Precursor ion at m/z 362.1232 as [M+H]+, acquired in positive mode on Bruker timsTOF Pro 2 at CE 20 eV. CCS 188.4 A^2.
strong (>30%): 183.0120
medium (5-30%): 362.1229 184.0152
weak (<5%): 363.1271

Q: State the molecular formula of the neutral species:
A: C19H20FNO3S
Q: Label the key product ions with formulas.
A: 183.0120 C8H7O3S+
Q: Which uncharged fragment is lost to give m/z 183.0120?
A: C11H14FN
Q: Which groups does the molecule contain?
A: amide, sulfone, benzene ring, aryl fluoride
Q: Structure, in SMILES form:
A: C1CC(NC(=O)c2ccccc2S(C)(=O)=O)CC1c1cccc(F)c1
Q: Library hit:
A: N-[3-(3-fluorophenyl)cyclopentyl]-2-methanesulfonylbenzamide
